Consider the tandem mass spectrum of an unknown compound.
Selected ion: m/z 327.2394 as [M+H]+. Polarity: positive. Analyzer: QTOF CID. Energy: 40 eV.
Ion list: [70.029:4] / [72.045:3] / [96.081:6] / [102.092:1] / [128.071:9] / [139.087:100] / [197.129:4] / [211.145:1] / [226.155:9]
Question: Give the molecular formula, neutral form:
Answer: C16H30N4O3
Question: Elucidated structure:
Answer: CCCNC(=O)CN1CCC(NC(=O)N2CCOCC2C)CC1
Question: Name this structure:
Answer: (3R)-3-methyl-N-{1-[(propylcarbamoyl)methyl]piperidin-4-yl}morpholine-4-carboxamide
